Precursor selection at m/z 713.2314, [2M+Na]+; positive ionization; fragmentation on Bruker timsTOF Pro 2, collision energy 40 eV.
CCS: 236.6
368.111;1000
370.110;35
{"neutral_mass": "345.1210", "formula": "C16H21F2NO3S"}
